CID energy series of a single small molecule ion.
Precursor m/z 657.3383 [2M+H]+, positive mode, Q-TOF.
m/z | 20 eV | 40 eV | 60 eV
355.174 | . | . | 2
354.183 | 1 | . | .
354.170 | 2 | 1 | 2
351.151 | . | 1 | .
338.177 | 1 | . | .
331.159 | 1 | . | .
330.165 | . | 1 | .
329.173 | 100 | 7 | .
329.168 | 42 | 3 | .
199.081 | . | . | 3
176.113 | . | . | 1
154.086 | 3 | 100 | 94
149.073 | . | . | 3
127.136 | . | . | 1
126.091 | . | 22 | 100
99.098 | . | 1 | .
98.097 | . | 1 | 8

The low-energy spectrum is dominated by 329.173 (C16H21N6O2+), the high-energy spectrum by 126.091 (C7H12NO+).
MolecularFormula: C16H20N6O2. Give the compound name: N-[3-(1-methyl-1H-1,2,3,4-tetrazol-5-yl)phenyl]-2-(2-oxoazepan-1-yl)acetamide. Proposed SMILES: Cn1nnnc1-c1cccc(NC(=O)CN2CCCCCC2=O)c1.
